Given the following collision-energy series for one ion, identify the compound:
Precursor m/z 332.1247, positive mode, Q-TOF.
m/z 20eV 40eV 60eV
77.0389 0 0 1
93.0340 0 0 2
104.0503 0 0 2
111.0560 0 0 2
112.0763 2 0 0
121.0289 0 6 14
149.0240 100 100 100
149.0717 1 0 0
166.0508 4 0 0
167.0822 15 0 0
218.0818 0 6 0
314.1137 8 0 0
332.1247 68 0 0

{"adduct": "[M+H]+", "formula": "C16H17N3O5", "smiles": "Cn1cc(OC2COCC2NC(=O)c2cccc3c2OCO3)cn1"}
